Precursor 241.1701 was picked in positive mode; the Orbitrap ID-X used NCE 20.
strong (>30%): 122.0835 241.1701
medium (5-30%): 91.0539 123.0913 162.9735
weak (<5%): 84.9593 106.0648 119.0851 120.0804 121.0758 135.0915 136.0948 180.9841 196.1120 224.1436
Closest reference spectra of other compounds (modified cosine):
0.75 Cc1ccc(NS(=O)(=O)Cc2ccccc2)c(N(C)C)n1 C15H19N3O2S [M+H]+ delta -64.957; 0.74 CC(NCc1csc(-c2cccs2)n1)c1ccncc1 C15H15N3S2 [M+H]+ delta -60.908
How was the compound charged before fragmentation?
[M+H]+
Possible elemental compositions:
C16H20N2 (+0.7 ppm), C6H18F2N8 (+2.4 ppm), C13H21FN2O (-4.0 ppm)
Formula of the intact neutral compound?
C16H20N2
Write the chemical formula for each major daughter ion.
123.0913 C7H11N2+; 122.0835 C7H10N2+; 91.0539 C7H7+
How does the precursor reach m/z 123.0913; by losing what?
C9H10
Class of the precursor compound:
Benzenoids > Benzene and substituted derivatives > Phenylpropylamines
Proposed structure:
Cc1ccc(NCCCc2ccccc2)c(N)c1
Compound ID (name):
JSH-23
